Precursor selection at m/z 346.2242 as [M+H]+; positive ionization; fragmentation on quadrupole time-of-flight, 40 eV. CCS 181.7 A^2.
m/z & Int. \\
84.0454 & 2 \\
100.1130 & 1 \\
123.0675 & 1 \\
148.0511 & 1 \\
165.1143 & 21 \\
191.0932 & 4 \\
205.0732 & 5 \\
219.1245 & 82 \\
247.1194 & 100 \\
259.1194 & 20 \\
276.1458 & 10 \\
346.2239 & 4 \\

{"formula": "C18H27N5O2", "name": "5-oxo-1-(pentan-3-yl)-N-[4-(pyrrolidin-1-yl)pyrimidin-5-yl]pyrrolidine-3-carboxamide", "smiles": "CCC(CC)N1CC(C(=O)Nc2cncnc2N2CCCC2)CC1=O"}
